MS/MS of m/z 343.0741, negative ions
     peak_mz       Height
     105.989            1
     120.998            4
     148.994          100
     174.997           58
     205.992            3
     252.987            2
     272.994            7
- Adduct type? [M-H]-
- Candidate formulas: C11H18ClF5O4 (0.0 ppm), C10H19ClFN4O4P (-0.8 ppm), C15H15F3N2O2S (+2.2 ppm), C8H18ClF4N4O2P (+6.3 ppm), C13H9FN8O3 (+9.3 ppm); 112 CHNOPSFCl formulas within 10 ppm
- Deduce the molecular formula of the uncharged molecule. C15H15F3N2O2S
- Fragment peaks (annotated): 148.994 C7H3NOS-
- Give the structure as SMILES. c1c(C(=O)N(CC=C)CC(F)(F)F)ccc2c1NC(=O)CCS2
- Which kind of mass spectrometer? Bruker timsTOF Pro 2
- Collision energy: 60 eV
- CCS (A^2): 178.0
